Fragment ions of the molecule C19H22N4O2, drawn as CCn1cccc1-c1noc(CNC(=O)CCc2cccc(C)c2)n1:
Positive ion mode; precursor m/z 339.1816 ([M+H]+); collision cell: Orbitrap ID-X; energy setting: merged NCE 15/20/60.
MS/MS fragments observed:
- dominant [above 30% of base peak]: 119.0850 [C9H11+], 136.0867 [C7H10N3+], 147.0801 [C10H11O+], 204.1018
- intermediate [5-30%]: 95.0725 [C6H9N+], 105.0695 [C8H9+], 176.1070 [C11H14NO+], 193.1083 [C9H13N4O+]
